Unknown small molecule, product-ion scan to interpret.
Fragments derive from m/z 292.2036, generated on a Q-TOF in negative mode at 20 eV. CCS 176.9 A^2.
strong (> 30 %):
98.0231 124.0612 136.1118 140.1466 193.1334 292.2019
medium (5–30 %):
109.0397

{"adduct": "[M-H]-", "formula": "C16H27N3O2", "smiles": "CCc1noc(C)c1NC(=O)N(C)C(C)C1CCCCC1"}
